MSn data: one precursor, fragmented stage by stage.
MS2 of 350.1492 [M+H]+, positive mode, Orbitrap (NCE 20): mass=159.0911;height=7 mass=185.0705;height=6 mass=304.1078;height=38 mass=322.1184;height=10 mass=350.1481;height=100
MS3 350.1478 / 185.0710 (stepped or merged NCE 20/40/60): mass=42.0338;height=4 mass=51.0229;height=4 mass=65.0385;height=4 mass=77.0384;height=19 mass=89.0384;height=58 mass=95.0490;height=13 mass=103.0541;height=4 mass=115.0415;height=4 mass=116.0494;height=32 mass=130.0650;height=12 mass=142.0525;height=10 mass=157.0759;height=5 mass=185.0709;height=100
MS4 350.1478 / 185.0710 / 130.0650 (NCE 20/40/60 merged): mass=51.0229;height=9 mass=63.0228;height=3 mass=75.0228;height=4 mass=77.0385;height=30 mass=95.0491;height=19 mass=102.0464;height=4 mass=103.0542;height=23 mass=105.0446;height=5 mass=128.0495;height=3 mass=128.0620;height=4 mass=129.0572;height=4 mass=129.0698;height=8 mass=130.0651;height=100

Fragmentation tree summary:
C20H20N3O3+, minus C9H11NO2 gives C11H9N2O+, minus C2HNO gives C9H8N+
Deduce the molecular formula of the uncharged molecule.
C20H19N3O3
Chemical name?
ETHYL 3-(3-METHYL-1-PHENYL-1H-PYRAZOLE-5-AMIDO)BENZOATE
SMILES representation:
CCOC(=O)c1cccc(NC(=O)c2cc(C)nn2-c2ccccc2)c1
